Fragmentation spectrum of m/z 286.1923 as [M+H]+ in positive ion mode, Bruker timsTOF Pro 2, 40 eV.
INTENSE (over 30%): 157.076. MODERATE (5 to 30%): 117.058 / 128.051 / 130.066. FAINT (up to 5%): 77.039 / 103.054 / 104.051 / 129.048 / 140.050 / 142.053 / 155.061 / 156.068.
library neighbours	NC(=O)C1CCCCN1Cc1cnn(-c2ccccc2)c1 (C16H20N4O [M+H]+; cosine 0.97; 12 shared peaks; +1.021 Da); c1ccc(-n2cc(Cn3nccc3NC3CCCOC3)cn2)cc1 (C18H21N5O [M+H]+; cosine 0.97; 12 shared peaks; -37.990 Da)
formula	C17H23N3O
fragments	157.076 C10H9N2+; 156.068 C10H8N2+; 142.053 C9H6N2+; 128.051 C9H6N+; 77.039 C6H5+
smiles	CC(O)C1CCCCN1Cc1cnn(-c2ccccc2)c1
